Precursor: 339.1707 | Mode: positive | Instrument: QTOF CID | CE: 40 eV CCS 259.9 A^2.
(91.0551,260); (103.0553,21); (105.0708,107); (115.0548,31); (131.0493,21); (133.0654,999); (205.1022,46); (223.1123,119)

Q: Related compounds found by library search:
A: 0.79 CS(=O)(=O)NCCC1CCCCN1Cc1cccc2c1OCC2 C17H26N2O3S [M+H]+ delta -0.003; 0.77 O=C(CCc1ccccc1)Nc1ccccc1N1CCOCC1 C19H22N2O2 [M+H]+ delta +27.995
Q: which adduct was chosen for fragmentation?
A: [M+H]+
Q: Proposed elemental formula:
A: C20H22N2O3
Q: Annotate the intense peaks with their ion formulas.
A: 133.0654 C9H9O+, 115.0548 C9H7+, 105.0708 C8H9+, 91.0551 C7H7+
Q: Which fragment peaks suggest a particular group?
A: 91.0551 = benzyl/tropylium
Q: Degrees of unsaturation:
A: 11
Q: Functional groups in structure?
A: amide, benzene ring
Q: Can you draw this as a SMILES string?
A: C(N)(=O)CCN(Cc1ccccc1)C(=O)C1OCCc2ccccc21
